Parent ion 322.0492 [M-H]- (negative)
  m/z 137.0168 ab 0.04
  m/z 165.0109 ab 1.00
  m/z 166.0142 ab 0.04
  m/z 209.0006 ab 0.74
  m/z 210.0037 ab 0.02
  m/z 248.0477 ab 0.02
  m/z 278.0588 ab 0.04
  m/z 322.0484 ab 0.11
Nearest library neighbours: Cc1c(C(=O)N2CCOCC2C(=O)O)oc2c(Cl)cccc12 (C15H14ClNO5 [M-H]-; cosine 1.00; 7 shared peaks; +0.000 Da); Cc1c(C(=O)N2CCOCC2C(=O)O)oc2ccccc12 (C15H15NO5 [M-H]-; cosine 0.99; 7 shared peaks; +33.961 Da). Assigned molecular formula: C15H14ClNO5. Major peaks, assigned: 278.0588 C14H13ClNO3-, 165.0109 C9H6ClO-, 137.0168 C8H6Cl-. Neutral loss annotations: CO2 (carbon dioxide) to 278.0588. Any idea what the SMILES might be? Cc1c(C(=O)N2CCOCC2C(=O)O)oc2ccc(Cl)cc12. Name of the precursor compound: 4-(5-chloro-3-methyl-1-benzofuran-2-carbonyl)morpholine-3-carboxylic acid. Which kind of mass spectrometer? Bruker timsTOF Pro 2. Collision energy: 20 eV. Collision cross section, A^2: 180.1.
